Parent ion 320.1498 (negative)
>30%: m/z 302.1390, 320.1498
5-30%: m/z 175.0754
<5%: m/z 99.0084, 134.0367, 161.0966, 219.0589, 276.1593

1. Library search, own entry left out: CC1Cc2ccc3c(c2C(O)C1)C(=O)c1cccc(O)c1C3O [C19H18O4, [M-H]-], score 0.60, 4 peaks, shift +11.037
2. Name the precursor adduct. [M-H]-
3. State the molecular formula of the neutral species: C17H23NO5
4. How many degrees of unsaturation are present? 7
5. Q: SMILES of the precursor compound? COc1ccc(C2(CNC(=O)CCC(=O)O)CCOCC2)cc1
6. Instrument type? Orbitrap ID-X
7. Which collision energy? NCE 30%
